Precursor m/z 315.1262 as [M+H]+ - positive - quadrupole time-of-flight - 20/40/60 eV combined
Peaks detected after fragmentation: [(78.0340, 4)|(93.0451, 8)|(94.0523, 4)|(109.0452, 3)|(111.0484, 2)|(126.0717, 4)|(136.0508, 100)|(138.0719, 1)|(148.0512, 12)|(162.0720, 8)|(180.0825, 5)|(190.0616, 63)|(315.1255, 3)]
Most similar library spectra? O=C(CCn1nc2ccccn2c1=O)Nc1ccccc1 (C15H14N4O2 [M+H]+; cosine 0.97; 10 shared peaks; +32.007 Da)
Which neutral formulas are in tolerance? C14H20FN2O3P (-2.0 ppm), C16H15FN4O2 (+3.2 ppm), C19H22S2 (+8.4 ppm), C14H23N2O2PS (-9.1 ppm); 47 CHNOPSFCl formulas within 10 ppm
Based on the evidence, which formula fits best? C16H15FN4O2
What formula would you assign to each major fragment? 190.0616 C9H8N3O2+, 162.0720 C10H9FN+, 136.0508 C6H6N3O+
Anything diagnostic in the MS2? 109.0452 = fluorobenzyl
Hydrogen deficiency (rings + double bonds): 11
Structure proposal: Cc1ccc(NC(=O)CCn2nc3ccccn3c2=O)cc1F
